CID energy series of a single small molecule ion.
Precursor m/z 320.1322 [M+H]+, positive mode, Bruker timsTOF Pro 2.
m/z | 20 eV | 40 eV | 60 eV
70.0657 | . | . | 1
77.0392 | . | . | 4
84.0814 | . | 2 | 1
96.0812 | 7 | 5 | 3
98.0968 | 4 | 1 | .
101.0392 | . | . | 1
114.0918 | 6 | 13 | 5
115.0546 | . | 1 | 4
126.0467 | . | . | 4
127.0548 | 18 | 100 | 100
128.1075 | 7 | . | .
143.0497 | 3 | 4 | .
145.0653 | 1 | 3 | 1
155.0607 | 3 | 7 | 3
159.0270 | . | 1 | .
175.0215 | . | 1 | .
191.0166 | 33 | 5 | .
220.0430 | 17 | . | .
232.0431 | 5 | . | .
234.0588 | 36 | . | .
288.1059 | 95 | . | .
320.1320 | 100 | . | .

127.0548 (C10H7+) becomes the base peak at high energy, while 320.1320 (C17H22NO3S+) holds that role at low energy.
Propose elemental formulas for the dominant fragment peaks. 288.1059 C16H18NO2S+, 234.0588 C12H12NO2S+, 220.0430 C11H10NO2S+, 191.0166 C10H7O2S+, 127.0548 C10H7+, 114.0918 C6H12NO+. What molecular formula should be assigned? C17H21NO3S. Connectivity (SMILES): COCC1CCCN(S(=O)(=O)c2cccc3ccccc23)C1. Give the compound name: 3-(methoxymethyl)-1-(naphthalene-1-sulfonyl)piperidine.
